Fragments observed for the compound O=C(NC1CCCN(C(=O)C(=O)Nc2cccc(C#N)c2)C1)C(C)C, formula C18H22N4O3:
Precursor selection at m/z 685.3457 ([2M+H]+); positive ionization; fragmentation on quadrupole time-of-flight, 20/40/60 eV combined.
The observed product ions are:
over 30%: 343.1768 [C18H23N4O3+]. 5 to 30%: 273.1343 [C14H17N4O2+]	197.1280 [C10H17N2O2+]. up to 5%: 256.1097 [C14H14N3O2+]	84.0814 [C5H10N+].
CCS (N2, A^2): 260.2
